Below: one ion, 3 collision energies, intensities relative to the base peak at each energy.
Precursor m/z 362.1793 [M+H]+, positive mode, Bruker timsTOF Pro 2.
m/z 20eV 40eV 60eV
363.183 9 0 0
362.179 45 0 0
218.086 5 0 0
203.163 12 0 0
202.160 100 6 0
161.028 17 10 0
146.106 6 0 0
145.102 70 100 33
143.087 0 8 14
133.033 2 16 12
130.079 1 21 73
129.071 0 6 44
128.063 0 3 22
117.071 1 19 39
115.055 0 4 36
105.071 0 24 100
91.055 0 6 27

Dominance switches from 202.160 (C14H20N+) to 105.071 (C8H9+) across the collision energy range.
{"formula": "C20H27NO3S", "smiles": "Cc1ccccc1C1CC(N(C(=O)CC2CCS(=O)(=O)C2)C2CC2)C1"}
